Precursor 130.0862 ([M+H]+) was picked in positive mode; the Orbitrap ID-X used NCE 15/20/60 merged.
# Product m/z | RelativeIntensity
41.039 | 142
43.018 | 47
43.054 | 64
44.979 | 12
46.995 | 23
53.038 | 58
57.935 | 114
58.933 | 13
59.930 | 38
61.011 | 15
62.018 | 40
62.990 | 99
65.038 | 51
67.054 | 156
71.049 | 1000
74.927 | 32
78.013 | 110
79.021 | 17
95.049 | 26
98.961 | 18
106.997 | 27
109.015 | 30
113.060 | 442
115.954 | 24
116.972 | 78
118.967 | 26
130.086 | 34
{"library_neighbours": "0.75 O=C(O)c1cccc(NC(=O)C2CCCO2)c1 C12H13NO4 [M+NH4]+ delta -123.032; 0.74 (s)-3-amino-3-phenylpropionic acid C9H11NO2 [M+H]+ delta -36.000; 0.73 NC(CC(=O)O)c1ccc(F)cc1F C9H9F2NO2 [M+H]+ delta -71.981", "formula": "C6H11NO2", "fragments": "113.060 C6H9O2+, 71.049 C4H7O+, 67.054 C5H7+, 65.038 C5H5+, 53.038 C4H5+, 43.054 C3H7+, 43.018 C2H3O+, 41.039 C3H5+", "smiles": "C=CC(N)CCC(=O)O", "name": "vigabatrin"}
